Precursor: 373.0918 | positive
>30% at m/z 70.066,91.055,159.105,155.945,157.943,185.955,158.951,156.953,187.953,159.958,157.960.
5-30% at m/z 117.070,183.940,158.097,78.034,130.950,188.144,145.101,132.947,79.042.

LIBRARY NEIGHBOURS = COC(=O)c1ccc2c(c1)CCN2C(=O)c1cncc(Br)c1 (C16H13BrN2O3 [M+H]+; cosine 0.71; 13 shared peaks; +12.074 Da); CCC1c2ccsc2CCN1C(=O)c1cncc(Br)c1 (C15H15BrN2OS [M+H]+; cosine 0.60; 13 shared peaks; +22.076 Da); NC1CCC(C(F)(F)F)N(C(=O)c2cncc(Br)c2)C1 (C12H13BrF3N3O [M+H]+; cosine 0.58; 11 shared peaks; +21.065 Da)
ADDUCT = [M+H]+
NEUTRAL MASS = 372.0837
FORMULA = C19H21BrN2O
NAME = 3-bromo-5-[2-(1-phenylpropyl)pyrrolidine-1-carbonyl]pyridine
SMILES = CCC(c1ccccc1)C1CCCN1C(=O)c1cncc(Br)c1
INSTRUMENT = Bruker timsTOF Pro 2
COLLISION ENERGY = 60 eV
CCS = 178.6
